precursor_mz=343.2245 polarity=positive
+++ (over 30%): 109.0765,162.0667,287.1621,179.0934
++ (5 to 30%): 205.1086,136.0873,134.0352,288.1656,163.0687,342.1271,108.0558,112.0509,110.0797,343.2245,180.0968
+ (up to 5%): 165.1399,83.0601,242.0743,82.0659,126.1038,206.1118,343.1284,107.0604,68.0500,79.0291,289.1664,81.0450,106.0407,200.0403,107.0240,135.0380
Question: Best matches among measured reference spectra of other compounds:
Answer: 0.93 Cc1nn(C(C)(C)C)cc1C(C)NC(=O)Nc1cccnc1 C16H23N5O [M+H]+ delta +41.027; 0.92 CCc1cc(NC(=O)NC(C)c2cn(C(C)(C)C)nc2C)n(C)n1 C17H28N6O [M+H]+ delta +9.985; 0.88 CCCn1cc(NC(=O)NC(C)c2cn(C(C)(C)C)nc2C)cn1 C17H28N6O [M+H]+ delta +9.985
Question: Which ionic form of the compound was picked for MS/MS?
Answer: [M+H]+
Question: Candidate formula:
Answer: C18H26N6O
Question: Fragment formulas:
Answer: 287.1621 C14H19N6O+, 205.1086 C10H13N4O+, 179.0934 C8H11N4O+, 162.0667 C8H8N3O+, 136.0873 C7H10N3+, 134.0352 C6H4N3O+, 109.0765 C6H9N2+, 108.0558 C5H6N3+
Question: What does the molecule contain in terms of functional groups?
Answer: urea, pyrazole, pyrimidine
Question: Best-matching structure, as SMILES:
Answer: Cc1nn(C(C)(C)C)cc1C(C)NC(=O)Nc1cnc(C2CC2)nc1
Question: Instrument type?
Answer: Bruker timsTOF Pro 2
Question: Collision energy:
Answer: 20/40/60 eV combined
Question: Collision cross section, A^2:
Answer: 191.1
